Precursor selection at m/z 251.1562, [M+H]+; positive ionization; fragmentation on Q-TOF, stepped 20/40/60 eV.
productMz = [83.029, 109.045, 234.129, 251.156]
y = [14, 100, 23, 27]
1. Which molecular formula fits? C14H19FN2O
2. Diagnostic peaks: 109.045 = fluorobenzyl
3. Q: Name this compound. 2-{[(2-fluorophenyl)methyl]amino}cyclohexane-1-carboxamide
4. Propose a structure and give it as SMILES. NC(=O)C1CCCCC1NCc1ccccc1F
